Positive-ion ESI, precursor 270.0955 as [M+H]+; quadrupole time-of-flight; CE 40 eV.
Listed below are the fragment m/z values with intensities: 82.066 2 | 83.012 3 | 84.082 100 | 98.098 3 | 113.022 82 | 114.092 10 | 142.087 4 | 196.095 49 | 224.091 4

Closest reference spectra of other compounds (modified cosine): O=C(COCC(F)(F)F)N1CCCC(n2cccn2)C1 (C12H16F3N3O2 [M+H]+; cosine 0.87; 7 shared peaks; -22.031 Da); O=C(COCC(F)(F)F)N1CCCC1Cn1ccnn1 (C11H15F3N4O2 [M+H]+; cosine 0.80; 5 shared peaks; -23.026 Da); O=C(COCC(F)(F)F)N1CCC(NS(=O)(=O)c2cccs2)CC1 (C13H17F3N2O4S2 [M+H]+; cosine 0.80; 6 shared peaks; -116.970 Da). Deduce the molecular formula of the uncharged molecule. C10H14F3NO4. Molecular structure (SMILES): FC(F)(F)COCC(=O)N1CCCCC1C(=O)O.
